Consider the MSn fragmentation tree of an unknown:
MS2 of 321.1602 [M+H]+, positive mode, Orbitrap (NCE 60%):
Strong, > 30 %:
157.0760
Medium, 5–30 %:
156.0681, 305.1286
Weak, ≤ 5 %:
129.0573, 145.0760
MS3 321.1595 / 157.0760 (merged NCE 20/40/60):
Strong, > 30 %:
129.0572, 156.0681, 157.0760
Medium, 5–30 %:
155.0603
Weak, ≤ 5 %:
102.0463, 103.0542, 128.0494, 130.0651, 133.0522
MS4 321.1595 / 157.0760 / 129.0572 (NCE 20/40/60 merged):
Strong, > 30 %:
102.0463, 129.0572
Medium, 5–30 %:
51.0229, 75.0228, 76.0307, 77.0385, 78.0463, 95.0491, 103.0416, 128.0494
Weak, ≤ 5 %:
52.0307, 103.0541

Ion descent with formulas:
C20H21N2O2+, minus C10H12O2 gives C10H9N2+, minus CH2N gives C9H7N+
Formula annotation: C20H20N2O2
SMILES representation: N1(c2ccnc3ccccc23)CCc2cc(OC)c(OC)cc2C1
Assigned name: 4-(6,7-dimethoxy-1,2,3,4-tetrahydroisoquinolin-2-yl)quinoline
